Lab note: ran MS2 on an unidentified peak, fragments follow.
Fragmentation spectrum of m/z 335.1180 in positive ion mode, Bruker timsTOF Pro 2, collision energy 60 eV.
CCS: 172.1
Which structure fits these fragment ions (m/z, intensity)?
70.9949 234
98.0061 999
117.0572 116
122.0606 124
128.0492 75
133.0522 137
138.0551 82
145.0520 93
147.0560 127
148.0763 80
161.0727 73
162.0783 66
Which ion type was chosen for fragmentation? [M+H]+
Identify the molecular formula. C15H18N4O3S
Elucidated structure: COc1ccc(C2OCCC2NC(=O)NCc2cscn2)cn1
